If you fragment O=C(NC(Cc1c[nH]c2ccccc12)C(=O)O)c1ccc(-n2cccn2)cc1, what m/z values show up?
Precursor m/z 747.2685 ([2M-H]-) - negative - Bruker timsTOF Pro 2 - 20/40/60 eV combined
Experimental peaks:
186.068/14 [C10H8N3O-], 200.084/6 [C11H10N3O-], 244.074/7 [C12H10N3O3-], 329.142/21 [C20H17N4O-], 373.132/100 [C21H17N4O3-]
Collision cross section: 262.6
